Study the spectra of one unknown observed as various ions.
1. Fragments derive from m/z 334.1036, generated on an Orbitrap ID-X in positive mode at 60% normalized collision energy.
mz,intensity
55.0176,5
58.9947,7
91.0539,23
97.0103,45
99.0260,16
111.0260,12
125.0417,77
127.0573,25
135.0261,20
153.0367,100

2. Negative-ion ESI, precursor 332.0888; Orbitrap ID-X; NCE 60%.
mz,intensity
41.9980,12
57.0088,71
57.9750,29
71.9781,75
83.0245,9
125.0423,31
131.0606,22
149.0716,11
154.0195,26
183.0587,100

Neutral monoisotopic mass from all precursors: 333.0963 from 334.1036 as [M+H]+; 333.0961 from 332.0888 as [M-H]-.
1. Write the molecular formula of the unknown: C16H19N3OS2
2. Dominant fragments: from the [M+H]+ precursor, 153.0367 C8H9OS+, 127.0573 C7H11S+, 125.0417 C7H9S+, 97.0103 C5H5S+, 91.0539 C7H7+
3. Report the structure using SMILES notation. CCc1c(C(=O)NNC(=S)NCc2ccccc2)csc1C
